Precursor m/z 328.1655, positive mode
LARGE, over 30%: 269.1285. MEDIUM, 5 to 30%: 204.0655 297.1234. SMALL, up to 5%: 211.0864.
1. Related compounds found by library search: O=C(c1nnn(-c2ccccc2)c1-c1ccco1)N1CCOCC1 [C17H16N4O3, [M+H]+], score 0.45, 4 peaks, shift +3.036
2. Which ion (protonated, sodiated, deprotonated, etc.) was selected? [M+H]+
3. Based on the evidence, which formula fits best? C18H21N3O3
4. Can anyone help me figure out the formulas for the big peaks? 297.1234 C17H17N2O3+, 269.1285 C16H17N2O2+
5. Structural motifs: amide, methoxy, benzene ring, pyridine
6. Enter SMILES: C(=O)(NC)C1(NC(=O)c2cc3ccccc3c(OC)n2)CCCC1
7. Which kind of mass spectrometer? Orbitrap ID-X
8. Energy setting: 20% (normalized)
